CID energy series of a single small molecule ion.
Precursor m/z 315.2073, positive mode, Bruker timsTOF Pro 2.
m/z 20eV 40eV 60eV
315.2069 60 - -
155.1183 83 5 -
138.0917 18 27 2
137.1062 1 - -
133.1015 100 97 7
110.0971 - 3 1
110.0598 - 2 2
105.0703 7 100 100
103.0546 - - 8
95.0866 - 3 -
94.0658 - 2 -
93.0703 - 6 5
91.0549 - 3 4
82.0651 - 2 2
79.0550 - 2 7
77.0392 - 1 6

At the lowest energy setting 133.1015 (C10H13+) is the base peak; at the highest, 105.0703 (C8H9+) is.
ADDUCT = [M+H]+
FRAGMENTS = 155.1183 C8H15N2O+; 138.0917 C8H12NO+; 133.1015 C10H13+; 105.0703 C8H9+
FORMULA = C19H26N2O2
SMILES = Cc1ccccc1C(C)(C)C(=O)NC1CCC(=O)NC12CCC2
